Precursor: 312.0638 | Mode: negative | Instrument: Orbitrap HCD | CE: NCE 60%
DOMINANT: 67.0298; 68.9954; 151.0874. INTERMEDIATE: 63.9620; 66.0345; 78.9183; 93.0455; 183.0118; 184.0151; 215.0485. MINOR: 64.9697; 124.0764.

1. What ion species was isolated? [M-H]-
2. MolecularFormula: C10H14F3N3O3S
3. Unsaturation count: 4
4. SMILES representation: n1(C2CCOCC2)cc(S(=O)(=O)NCC(F)(F)F)cn1
